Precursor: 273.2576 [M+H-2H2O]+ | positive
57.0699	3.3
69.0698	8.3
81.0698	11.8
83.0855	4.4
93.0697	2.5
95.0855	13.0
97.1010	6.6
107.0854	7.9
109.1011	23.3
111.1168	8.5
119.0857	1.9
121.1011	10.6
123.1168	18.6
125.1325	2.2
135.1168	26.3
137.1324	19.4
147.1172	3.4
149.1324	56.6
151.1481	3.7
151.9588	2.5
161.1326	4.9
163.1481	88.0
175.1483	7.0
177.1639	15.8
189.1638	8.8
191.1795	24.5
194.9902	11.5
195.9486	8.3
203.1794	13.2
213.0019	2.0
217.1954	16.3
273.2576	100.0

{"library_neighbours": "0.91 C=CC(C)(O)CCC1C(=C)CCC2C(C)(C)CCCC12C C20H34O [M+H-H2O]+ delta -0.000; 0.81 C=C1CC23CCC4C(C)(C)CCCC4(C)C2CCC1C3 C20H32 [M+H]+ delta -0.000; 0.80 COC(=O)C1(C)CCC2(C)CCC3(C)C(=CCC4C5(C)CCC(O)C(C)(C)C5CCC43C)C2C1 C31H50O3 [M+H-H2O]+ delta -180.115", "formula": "C20H36O2", "name": "Sclareol", "smiles": "C=CC(C)(O)CCC1C(C)(O)CCC2C(C)(C)CCCC21C", "reported_from": "Salvia sclarea, Cistus creticus, Jungermannia infusca and others", "instrument": "Orbitrap ID-X", "collision_energy": "NCE 20"}
